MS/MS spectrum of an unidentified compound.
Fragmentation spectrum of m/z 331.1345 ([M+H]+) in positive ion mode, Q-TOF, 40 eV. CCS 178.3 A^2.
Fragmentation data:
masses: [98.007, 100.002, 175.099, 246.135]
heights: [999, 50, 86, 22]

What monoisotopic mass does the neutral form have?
330.1263
Which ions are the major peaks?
175.099 C9H11N4+, 98.007 C4H4NS+
Note: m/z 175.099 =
C9H11N4+
Elemental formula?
C15H18N6OS
What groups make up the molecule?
amide, thiazole, pyrimidine
What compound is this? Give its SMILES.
CN(Cc1nccs1)C(=O)c1cc(C(C)(C)C)n2ncnc2n1
